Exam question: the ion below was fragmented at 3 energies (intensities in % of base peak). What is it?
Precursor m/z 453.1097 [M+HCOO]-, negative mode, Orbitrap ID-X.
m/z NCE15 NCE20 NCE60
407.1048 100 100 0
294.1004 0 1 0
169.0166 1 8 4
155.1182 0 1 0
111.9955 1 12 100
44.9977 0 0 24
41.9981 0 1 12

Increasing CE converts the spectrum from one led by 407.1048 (C19H21Cl2N4O2-) to one led by 111.9955 (C5H3ClN-).
fragments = 407.1048 C19H21Cl2N4O2-, 111.9955 C5H3ClN-, 41.9981 CNO-
formula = C19H22Cl2N4O2
smiles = CC(C)CC(CN(C)C(=O)c1ccncc1Cl)NC(=O)c1ccncc1Cl
